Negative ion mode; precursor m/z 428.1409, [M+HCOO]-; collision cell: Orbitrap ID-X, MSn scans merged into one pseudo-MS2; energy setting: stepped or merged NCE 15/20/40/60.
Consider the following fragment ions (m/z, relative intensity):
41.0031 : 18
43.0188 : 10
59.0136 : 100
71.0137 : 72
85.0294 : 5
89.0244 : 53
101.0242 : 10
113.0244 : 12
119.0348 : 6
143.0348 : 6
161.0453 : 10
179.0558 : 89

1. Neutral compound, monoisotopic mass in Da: 383.1428
2. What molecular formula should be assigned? C14H25NO11
3. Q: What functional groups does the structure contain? amide, alcohol, glycoside
4. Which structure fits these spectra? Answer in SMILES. CC(=O)NC1C(O)OC(CO)C(OC2OC(CO)C(O)C(O)C2O)C1O
5. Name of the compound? N-acetyllactosamine
